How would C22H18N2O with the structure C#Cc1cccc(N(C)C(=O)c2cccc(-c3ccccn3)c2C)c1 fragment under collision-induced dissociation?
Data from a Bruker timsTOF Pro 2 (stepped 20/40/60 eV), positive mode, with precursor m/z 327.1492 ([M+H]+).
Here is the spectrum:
strong (>30%): 167.0744 [C12H9N+] 196.0771 [C13H10NO+] 327.1511 [C22H19N2O+]
medium (5-30%): 130.0661 [C9H8N+] 158.0612 [C10H8NO+]
weak (<5%): 101.0396 [C8H5+] 141.0710 166.0663 [C12H8N+]
